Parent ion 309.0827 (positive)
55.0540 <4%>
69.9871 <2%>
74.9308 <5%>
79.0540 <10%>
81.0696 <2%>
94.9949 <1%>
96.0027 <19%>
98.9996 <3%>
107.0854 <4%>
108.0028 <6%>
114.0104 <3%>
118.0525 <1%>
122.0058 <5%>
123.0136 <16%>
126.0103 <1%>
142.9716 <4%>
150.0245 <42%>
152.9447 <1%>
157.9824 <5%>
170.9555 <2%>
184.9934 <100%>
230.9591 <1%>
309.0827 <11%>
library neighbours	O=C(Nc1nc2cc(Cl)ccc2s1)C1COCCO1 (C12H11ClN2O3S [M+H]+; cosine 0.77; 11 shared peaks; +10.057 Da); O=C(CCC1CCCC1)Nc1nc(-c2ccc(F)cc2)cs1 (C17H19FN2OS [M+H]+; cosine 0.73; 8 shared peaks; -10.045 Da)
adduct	[M+H]+
candidate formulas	C10H14F2N4O3S (-0.1 ppm), C15H17ClN2OS (+1.3 ppm), C7H12F4N4O5 (+3.4 ppm); 34 CHNOPSFCl formulas within 5 ppm
formula	C15H17ClN2OS
precursor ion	C15H18ClN2OS+
fragments	184.9934 C7H6ClN2S+; 150.0245 C7H6N2S+; 79.0540 C6H7+
name	N-(6-chloro-1,3-benzothiazol-2-yl)-3-cyclopentylpropanamide
smiles	O=C(CCC1CCCC1)Nc1nc2ccc(Cl)cc2s1
instrument	Orbitrap ID-X, MSn scans merged into one pseudo-MS2
collision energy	NCE 20/30/40/60 merged
